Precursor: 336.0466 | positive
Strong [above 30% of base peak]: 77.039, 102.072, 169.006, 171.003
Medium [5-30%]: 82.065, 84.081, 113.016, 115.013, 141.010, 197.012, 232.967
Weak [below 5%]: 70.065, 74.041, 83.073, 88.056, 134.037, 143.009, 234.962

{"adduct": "[M+H]+", "formula": "C13H15ClFNO4S", "precursor_ion": "C13H16ClFNO4S+", "smiles": "c1(C(=O)O)cc(S(=O)(=O)N2CCCC(F)C2)cc(Cl)c1C", "instrument": "Bruker timsTOF Pro 2", "collision_energy": "40 eV", "ccs": "170.8"}
